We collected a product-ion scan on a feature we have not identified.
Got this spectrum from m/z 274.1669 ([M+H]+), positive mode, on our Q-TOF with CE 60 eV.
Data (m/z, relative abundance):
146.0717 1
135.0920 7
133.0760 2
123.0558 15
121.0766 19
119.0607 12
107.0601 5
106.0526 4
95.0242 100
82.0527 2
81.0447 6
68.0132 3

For [M+H]+ the neutral molecule weighs 274.1669 - 1.0073 = 273.1596.
Mass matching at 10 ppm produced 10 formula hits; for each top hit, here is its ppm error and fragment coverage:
C11H20FN5O2 -1.8 ppm, 91%
C14H19N5O +2.4 ppm, 100%
C12H24N3O2P -3.6 ppm, 91%
C11H23N5OS -9.9 ppm, 91%
C14H19N5O is favoured by the fragmentation data (+2.4 ppm; RDBE 8).
MS2 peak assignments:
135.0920 C8H11N2+, loss of C6H9N3O
123.0558 C6H7N2O+, loss of C8H13N3
121.0766 C7H9N2+, loss of C7H11N3O
119.0607 C7H7N2+, loss of C7H13N3O
95.0242 C4H3N2O+, loss of C10H17N3
Fragment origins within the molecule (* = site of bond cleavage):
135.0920 *CC1CCn2ccnc2C1
123.0558 *C(=O)c1cnn(CC)c1
121.0766 *C1CCn2ccnc2C1
119.0607 *C1CCn2ccnc2C1
The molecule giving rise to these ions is CCn1cc(C(=O)NCC2CCn3ccnc3C2)cn1 (C14H19N5O).
